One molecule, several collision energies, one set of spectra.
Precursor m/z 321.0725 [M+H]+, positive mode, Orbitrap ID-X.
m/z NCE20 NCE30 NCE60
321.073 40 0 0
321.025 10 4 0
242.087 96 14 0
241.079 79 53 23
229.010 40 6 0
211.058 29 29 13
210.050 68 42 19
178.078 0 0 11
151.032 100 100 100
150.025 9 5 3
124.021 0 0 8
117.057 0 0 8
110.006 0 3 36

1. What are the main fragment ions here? 242.087 C14H14N2S+, 241.079 C14H13N2S+, 229.010 C8H9N2O2S2+, 211.058 C14H11S+, 210.050 C14H10S+, 151.032 C7H7N2S+, 110.006 C5H4NS+
2. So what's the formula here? C15H16N2O2S2
3. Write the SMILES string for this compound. Cc1ccccc1C1CC(c2cccs2)=NN1S(C)(=O)=O
